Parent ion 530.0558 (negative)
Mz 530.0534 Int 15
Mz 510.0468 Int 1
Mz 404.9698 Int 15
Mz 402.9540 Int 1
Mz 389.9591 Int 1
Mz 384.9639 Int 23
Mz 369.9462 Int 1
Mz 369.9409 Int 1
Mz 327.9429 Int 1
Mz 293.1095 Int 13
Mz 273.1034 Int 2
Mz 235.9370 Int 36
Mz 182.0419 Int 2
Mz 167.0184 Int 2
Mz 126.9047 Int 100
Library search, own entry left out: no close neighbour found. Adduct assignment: [M-H]-. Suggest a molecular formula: C21H21F3IN3O2. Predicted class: Benzoic acids and derivatives. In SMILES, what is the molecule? C1CCCC(C2(O)CN(C(=O)c3ccc(F)c(F)c3Nc3ccc(I)cc3F)C2)N1. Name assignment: Cobimetinib. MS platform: Orbitrap ID-X, MSn scans merged into one pseudo-MS2. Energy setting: stepped or merged NCE 20/30/40/60.
